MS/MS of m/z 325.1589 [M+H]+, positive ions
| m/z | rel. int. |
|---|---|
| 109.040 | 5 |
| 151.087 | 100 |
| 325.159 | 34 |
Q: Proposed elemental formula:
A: C14H18F2N6O
Q: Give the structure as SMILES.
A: C(F)(F)c1nnc2n1CCN(C(=O)c1cc(C)n(C(C)C)n1)C2
Q: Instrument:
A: Bruker timsTOF Pro 2
Q: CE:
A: 20 eV
Q: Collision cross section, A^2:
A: 175.9
